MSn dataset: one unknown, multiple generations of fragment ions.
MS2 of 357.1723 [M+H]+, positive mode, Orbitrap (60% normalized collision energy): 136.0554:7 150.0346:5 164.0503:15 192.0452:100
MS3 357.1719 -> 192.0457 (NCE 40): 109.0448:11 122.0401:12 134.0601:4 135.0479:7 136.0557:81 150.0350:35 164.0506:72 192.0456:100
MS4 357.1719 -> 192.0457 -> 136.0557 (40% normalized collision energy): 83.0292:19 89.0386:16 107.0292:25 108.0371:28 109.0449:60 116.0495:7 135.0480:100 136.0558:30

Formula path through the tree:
C19H22FN4O2+ -(C9H15N3)-> C10H7FNO2+ -(C2O2)-> C8H7FN+
Q: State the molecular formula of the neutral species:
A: C19H21FN4O2
Q: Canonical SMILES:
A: C1CC(c2ccnn2C)CN(C(=O)c2cc3c(cc2F)NC(=O)CC3)C1
